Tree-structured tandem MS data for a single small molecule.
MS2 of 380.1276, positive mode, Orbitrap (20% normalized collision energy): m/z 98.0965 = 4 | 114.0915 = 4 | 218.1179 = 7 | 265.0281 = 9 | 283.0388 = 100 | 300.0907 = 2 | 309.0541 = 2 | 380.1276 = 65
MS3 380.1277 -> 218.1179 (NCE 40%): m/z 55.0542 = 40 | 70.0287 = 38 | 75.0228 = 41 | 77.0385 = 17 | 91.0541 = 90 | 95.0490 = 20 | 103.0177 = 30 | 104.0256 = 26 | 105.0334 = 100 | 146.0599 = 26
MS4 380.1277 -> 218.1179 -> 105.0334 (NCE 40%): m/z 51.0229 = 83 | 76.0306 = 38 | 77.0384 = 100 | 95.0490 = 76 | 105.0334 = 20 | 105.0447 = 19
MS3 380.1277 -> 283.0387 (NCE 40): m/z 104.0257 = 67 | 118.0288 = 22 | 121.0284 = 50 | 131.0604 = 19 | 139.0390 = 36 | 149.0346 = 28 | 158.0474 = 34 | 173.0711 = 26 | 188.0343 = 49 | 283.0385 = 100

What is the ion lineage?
C17H22N3O5S+ -(C4H6N2O3S)-> C13H16NO2+ -(C6H11NO)-> C7H5O+
What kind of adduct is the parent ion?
[M+H]+
Formula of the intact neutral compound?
C17H21N3O5S
In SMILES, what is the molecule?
Cc1cc(NS(=O)(=O)c2cccc(C(=O)N3CCOCC(C)C3)c2)no1
